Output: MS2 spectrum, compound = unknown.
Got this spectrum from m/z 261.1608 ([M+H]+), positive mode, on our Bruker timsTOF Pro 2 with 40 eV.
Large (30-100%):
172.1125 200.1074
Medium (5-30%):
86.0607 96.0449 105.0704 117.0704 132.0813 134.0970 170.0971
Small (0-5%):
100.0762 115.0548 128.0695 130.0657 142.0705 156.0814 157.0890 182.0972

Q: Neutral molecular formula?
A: C15H20N2O2
Q: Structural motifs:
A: amide; secondary amine; benzene ring; morpholine
Q: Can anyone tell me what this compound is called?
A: 2-(morpholin-2-yl)-1-(1,2,3,4-tetrahydroisoquinolin-2-yl)ethan-1-one
Q: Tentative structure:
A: O=C(CC1CNCCO1)N1CCc2ccccc2C1
